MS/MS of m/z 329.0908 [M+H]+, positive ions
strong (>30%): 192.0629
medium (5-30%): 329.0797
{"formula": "C15H12F4N2O2", "fragments": "192.0629 C8H9F3NO+", "groups": "methoxy; urea; benzene ring; trifluoromethyl; aryl fluoride", "smiles": "COc1ccc(C(F)(F)F)cc1NC(=O)Nc1ccccc1F", "instrument": "Orbitrap ID-X", "collision_energy": "NCE 20"}
